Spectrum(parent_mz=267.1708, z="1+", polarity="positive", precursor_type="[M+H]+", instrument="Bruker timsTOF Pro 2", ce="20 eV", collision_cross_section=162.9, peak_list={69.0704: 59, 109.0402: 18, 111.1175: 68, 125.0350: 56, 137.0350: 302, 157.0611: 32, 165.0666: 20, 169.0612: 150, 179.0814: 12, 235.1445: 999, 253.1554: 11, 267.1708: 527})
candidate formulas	C7H22N8OS (-0.8 ppm), C14H22N2O3 (+1.8 ppm), C11H23FN2O4 (-2.5 ppm); 12 CHNOPSFCl formulas within 10 ppm
formula	C14H22N2O3
rdbe	5
groups	ester; methoxy; tertiary amine; pyrrolidine
smiles	COC(=O)c1cnoc1CN1CCCC1C(C)(C)C
name	methyl 5-[(2-tert-butylpyrrolidin-1-yl)methyl]-1,2-oxazole-4-carboxylate
